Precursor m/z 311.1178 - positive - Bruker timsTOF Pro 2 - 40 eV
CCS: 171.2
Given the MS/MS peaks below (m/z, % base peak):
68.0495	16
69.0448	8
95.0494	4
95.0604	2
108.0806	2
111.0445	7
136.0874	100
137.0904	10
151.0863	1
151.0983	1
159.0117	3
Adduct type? [M+H]+. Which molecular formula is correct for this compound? C13H18N4O3S. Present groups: sulfonamide; furan. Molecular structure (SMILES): Cc1nc2n(n1)CCCC2NS(=O)(=O)c1cc(C)oc1C.
